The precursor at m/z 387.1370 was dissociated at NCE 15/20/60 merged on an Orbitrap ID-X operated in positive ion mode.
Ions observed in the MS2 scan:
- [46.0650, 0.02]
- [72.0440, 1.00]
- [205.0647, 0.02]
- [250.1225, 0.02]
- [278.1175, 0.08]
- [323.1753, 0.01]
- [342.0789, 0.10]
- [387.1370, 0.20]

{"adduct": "[M+H]+", "neutral_mass": "386.1300", "candidate_formulas": "C20H22N2O4S (-0.8 ppm), C10H18ClF3N10O (-2.2 ppm), C15H25F2O7P (-2.3 ppm); 74 CHNOPSFCl formulas within 5 ppm", "formula": "C20H22N2O4S", "smiles": "CN(C)C(=O)C1c2ccccc2-c2ccccc2C(C(=O)N(C)C)S1(=O)=O"}
